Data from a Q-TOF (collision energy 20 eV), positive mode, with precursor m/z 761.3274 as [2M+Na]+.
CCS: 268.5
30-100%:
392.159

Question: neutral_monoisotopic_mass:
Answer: 369.1689
Question: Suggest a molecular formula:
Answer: C20H23N3O4
Question: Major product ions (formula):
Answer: 392.159 C20H23N3NaO4+
